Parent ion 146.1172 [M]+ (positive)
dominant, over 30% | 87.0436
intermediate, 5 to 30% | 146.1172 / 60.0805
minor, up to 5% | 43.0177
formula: C7H16NO2+
fragments: 87.0436 C4H7O2+; 60.0805 C3H10N+; 43.0177 C2H3O+
neutral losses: C3H9N (trimethylamine) to 87.0436
class: Quaternary ammonium salts
groups: ester; quaternary ammonium
name: acetylcholine
smiles: C[N+](C)(C)CCOC(C)=O
reported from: Homo sapiens
instrument: Orbitrap ID-X
collision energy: NCE 20%
